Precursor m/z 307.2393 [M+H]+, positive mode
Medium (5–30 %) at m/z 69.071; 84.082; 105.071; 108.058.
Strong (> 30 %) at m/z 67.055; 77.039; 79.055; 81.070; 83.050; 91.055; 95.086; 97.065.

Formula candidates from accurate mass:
C15H31FN2O3 (+0.5 ppm), C18H30N2O2 (+4.2 ppm), C15H34N2O2S (-6.8 ppm), C13H31ClN6 (+7.0 ppm), C23H30 (-8.9 ppm); 10 CHNOPSFCl formulas within 10 ppm
Predicted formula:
C18H30N2O2
Substructure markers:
69.071 = prenyl cation
Please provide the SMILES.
CC1(C)C(NCC(=O)NCCC2=CCCCC2)C2CCOC21
Molecule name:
N-[2-(cyclohex-1-en-1-yl)ethyl]-2-({7,7-dimethyl-2-oxabicyclo[3.2.0]heptan-6-yl}amino)acetamide
Instrument:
Bruker timsTOF Pro 2
Energy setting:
60 eV
